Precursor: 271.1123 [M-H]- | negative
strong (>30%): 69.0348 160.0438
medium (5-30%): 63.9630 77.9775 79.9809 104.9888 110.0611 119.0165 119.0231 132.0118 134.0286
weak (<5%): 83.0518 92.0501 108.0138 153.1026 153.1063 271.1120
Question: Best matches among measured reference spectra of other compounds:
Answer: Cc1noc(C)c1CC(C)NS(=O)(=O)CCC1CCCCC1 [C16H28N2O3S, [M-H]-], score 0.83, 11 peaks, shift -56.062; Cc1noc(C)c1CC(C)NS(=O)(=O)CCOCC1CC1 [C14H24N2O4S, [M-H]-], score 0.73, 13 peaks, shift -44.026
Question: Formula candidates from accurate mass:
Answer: C12H20N2O3S (+0.4 ppm), C13H13FN6 (+3.7 ppm), C9H18F2N2O5 (+4.4 ppm); 28 CHNOPSFCl formulas within 10 ppm
Question: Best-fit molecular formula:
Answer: C12H20N2O3S
Question: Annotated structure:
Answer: Cc1noc(C)c1CC(C)NS(=O)(=O)C1CCC1
Question: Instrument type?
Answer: Bruker timsTOF Pro 2
Question: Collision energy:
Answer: 40 eV
Question: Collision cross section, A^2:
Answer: 161.2
